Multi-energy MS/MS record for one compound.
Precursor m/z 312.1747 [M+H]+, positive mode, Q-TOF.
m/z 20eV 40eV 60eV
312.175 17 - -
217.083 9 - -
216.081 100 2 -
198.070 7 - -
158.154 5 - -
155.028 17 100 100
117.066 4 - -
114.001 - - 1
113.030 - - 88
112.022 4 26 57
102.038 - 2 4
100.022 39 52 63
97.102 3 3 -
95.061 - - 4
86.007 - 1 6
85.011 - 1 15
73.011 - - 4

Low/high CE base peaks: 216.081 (C8H14N3O2S+) / 155.028 (C6H7N2OS+).
Q: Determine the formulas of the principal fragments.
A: 216.081 C8H14N3O2S+; 155.028 C6H7N2OS+; 113.030 C5H7NS+; 112.022 C5H6NS+; 100.022 C4H6NS+
Q: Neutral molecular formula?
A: C15H25N3O2S
Q: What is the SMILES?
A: Cc1ncsc1CNC(=O)NCCOC1CCCCC1C
